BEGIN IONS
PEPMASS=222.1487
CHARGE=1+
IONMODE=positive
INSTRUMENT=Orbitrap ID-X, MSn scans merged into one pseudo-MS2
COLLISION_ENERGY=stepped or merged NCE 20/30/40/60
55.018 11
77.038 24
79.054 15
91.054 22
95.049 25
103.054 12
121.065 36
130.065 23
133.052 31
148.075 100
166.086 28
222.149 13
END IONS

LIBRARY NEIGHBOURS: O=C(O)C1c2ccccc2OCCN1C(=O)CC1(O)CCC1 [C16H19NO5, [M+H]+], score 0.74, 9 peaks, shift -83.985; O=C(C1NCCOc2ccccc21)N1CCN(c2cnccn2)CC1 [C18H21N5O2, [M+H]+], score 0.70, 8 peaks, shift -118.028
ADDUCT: [M+H-H2O]+
NEUTRAL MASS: 239.1521
CANDIDATE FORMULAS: C11H23F2NS (+0.3 ppm), C13H21NO3 (-0.6 ppm), C8H22ClN5O (+2.9 ppm), C6H21N7OS (-3.5 ppm), C7H22N5O2P (+3.7 ppm)
FORMULA: C13H21NO3
CLASS: Benzyl alcohols
GROUPS: phenol, alcohol, secondary amine, benzene ring
NAME: Salbutamol
SMILES: CC(C)(C)NCC(O)c1ccc(O)c(CO)c1
